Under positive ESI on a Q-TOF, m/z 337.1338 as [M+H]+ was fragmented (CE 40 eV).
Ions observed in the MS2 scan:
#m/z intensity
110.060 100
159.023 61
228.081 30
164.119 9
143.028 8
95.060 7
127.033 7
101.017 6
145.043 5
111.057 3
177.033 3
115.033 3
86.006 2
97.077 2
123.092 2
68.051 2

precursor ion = C15H21N4O3S+
formula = C15H20N4O3S
groups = sulfonamide; pyridine; pyrrolidine; imidazole
smiles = Cc1ncccc1OC1CCN(S(=O)(=O)c2cn(C)c(C)n2)C1
